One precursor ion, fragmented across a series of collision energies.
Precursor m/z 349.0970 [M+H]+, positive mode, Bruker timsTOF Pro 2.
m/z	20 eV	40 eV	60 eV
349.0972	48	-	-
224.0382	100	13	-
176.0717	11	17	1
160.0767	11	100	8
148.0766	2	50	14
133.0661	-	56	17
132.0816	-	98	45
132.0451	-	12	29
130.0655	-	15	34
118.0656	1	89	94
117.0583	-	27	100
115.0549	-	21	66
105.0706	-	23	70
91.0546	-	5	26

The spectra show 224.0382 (C10H10NO3S+) as the strongest signal at low energy, with 117.0583 (C8H7N+) taking its place at high energy.
fragments	224.0382 C10H10NO3S+; 160.0767 C10H10NO+; 148.0766 C9H10NO+; 132.0816 C9H10N+; 132.0451 C8H6NO+; 130.0655 C9H8N+; 118.0656 C8H8N+; 117.0583 C8H7N+
formula	C15H16N4O4S
name	N-(5-cyclopropyl-1,3,4-oxadiazol-2-yl)-2-oxo-2,3,4,5-tetrahydro-1H-1-benzazepine-7-sulfonamide
smiles	O=C1CCCc2cc(S(=O)(=O)Nc3nnc(C4CC4)o3)ccc2N1
